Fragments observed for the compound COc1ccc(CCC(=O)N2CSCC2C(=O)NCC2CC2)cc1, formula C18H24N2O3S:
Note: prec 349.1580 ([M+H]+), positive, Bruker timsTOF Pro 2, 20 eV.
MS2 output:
idx|Mass|INTENSITY
1|187.091|100
2|250.090|87
3|88.023|83
4|278.085|79
5|121.066|56
6|163.076|17
7|170.065|8
8|100.077|8
9|349.159|6
Ion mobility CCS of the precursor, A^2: 178.7
